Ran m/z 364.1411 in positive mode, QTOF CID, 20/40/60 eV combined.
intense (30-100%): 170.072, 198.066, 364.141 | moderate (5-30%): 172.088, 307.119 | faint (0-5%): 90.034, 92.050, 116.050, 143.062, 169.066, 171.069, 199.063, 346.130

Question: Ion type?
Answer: [M+H]+
Question: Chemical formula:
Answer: C19H17N5O3
Question: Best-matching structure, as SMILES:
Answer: NC(=O)COc1cccc(NC(=O)c2ccc(Nc3ncccn3)cc2)c1
